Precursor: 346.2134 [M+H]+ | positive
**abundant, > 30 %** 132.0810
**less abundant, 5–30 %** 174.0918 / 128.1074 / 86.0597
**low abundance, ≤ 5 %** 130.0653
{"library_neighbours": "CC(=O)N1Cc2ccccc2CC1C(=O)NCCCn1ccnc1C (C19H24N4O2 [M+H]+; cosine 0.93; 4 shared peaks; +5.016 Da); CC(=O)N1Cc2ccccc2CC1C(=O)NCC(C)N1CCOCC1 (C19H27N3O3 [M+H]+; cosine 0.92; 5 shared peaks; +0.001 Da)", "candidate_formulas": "C14H30F3N3OS (-0.1 ppm), C17H32NO4P (-2.2 ppm), C19H27N3O3 (+2.6 ppm), C13H29F2N3O5 (-4.1 ppm), C19H27F4N (-5.3 ppm); 27 CHNOPSFCl formulas within 10 ppm", "formula": "C19H27N3O3", "smiles": "CC(=O)N1Cc2ccccc2CC1C(=O)NC(C)CN1CCOCC1", "instrument": "Bruker timsTOF Pro 2", "collision_energy": "40 eV", "ccs": "179.8"}
